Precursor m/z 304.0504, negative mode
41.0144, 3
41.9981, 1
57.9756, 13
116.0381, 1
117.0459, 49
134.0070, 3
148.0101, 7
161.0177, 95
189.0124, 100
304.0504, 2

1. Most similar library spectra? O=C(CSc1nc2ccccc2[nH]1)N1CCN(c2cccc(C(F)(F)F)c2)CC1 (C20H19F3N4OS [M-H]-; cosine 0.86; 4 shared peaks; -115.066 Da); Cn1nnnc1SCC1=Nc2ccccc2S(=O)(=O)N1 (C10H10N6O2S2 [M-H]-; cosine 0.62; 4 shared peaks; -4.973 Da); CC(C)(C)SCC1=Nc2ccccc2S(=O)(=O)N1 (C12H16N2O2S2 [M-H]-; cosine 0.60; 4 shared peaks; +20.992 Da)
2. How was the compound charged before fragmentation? [M-H]-
3. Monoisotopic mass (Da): 305.0583
4. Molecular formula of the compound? C12H11N5O3S
5. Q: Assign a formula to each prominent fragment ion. 189.0124 C9H5N2OS-; 161.0177 C8H5N2S-; 148.0101 C7H4N2S-; 117.0459 C7H5N2-; 57.9756 CNS-; 41.0144 CHN2-
6. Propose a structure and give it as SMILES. COc1nonc1NC(=O)CSc1nc2ccccc2[nH]1
7. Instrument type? Orbitrap ID-X, MSn scans merged into one pseudo-MS2
8. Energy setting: merged NCE 15/20/40/60
